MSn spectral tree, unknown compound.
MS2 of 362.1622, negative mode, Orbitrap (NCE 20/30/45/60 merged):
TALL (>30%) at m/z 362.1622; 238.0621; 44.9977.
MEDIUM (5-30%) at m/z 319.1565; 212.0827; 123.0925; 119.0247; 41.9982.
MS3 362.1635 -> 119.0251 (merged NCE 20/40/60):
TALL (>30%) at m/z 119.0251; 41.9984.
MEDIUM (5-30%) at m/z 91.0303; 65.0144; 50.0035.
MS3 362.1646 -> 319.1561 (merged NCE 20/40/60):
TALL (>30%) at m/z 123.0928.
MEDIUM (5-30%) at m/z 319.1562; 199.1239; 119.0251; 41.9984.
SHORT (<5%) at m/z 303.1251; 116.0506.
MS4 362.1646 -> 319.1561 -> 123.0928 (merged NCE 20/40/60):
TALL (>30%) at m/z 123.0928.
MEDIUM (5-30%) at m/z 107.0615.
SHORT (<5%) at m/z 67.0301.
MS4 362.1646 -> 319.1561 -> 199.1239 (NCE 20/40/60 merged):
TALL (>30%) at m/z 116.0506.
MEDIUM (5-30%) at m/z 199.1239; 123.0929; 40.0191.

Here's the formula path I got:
C20H20N5O2- -(C14H17N3O)-> C6H3N2O-
C20H20N5O2- -(CHNO)-> C19H19N4O- -(C12H8N2O)-> C7H11N2-
Question: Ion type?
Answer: [M-H]-
Question: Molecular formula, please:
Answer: C20H21N5O2
Question: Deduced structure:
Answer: CC(C)(C)c1cc(C(=O)Nc2cccc(C(=O)Nc3ccncc3)c2)n[nH]1
